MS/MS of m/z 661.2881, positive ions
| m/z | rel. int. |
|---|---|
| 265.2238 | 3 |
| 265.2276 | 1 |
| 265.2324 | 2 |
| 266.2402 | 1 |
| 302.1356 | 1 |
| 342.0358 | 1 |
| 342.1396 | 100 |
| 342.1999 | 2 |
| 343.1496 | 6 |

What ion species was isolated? [2M+Na]+
What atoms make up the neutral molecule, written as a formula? C17H19F2N3O
Deduce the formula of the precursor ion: C34H38F4N6NaO2+
Instrument: Bruker timsTOF Pro 2
Collision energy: 40 eV
Collision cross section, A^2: 253.2
